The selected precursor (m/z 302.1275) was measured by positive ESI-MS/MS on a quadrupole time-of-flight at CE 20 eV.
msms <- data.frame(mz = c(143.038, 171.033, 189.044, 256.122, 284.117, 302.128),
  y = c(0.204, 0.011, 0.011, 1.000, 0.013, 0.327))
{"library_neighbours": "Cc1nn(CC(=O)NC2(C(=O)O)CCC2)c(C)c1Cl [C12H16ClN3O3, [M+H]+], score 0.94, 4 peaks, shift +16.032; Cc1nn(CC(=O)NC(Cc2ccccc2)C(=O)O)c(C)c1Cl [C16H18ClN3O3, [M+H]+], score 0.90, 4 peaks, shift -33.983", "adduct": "[M+H]+", "formula": "C13H20ClN3O3", "fragments": "256.122 C12H19ClN3O+; 143.038 C6H8ClN2+", "name": "(2R)-2-[2-(4-chloro-3,5-dimethyl-1H-pyrazol-1-yl)acetamido]-4-methylpentanoic acid", "smiles": "Cc1nn(CC(=O)NC(CC(C)C)C(=O)O)c(C)c1Cl"}
